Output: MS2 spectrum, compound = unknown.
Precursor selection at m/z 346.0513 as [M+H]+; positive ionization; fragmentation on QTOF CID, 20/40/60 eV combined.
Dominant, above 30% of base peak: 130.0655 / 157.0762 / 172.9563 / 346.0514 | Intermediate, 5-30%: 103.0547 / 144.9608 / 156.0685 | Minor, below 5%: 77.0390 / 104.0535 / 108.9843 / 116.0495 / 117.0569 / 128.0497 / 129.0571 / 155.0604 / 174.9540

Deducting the [M+H]+ adduct from the precursor gives 346.0513 - 1.0073 = 345.0440 Da.
The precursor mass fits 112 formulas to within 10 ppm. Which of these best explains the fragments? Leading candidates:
C12H10ClF2N5O3 0.0 ppm, 98%
C11H10F2N5O4P +0.5 ppm, 98%
C17H13Cl2N3O +1.3 ppm, 98%
C14H12N5O2PS -2.6 ppm, 99%
C8H11F3N5O5P -2.8 ppm, 99%
Parsimony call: C17H13Cl2N3O (+1.3 ppm, RDBE 12) beats C14H12N5O2PS, which covers the fragments equally but needs more heteroatom kinds.
The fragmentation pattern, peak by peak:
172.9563 C7H3Cl2O+, loss of C10H11N3
157.0762 C10H9N2+, loss of C7H5Cl2NO
156.0685 C10H8N2+, loss of C7H6Cl2NO
144.9608 C6H3Cl2+, loss of C11H11N3O
116.0495 C8H6N+, loss of C9H8Cl2N2O
Product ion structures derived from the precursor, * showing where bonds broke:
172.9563 *C(=O)c1c(Cl)cccc1Cl
157.0762 *Cc1ccccc1-n1ccnc1
156.0685 *Cc1ccccc1-n1ccnc1
144.9608 *c1c(Cl)cccc1Cl
Assigned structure O=C(NCc1ccccc1-n1ccnc1)c1c(Cl)cccc1Cl; molecular formula C17H13Cl2N3O.
